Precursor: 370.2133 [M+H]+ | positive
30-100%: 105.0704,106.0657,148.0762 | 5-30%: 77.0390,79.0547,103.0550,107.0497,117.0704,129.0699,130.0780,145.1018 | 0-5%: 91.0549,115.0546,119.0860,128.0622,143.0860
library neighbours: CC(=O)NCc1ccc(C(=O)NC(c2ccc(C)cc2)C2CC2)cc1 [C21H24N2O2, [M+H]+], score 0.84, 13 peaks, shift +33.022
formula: C21H27N3O3
fragments: 148.0762 C9H10NO+, 145.1018 C11H13+, 130.0780 C10H10+, 117.0704 C9H9+, 106.0657 C7H8N+, 105.0704 C8H9+, 79.0547 C6H7+, 77.0390 C6H5+
smiles: CC(=O)Nc1cccc(CNC(=O)NCC(CO)Cc2ccc(C)cc2)c1
instrument: Bruker timsTOF Pro 2
collision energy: 60 eV
ccs: 183.4
